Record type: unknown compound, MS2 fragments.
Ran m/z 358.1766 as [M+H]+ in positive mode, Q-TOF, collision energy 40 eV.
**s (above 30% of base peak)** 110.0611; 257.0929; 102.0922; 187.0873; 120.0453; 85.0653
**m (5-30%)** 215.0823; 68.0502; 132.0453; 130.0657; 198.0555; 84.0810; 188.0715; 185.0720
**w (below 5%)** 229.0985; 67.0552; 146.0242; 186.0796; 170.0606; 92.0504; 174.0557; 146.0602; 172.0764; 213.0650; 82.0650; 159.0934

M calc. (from [M+H]+): 358.1766 - 1.0073 = 357.1693 Da
55 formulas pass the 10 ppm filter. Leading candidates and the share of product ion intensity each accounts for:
C12H23N9O2S -0.6 ppm, 90%
C19H23N3O4 +1.3 ppm, 100%
C13H24N7O3P +4.2 ppm, 90%
Looks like C19H23N3O4 is the answer: fragments fit, +1.3 ppm, RDBE 10.
Fragment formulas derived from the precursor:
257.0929 C14H13N2O3+, loss of C5H11NO
187.0873 C11H11N2O+, loss of C8H13NO3
120.0453 C7H6NO+, loss of C12H18N2O3
110.0611 C6H8NO+, loss of C13H16N2O3
102.0922 C5H12NO+, loss of C14H12N2O3
Match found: C19H23N3O4 / Cc1noc(C)c1CC(=O)Nc1ccccc1C(=O)NCC1CCCO1
Isomers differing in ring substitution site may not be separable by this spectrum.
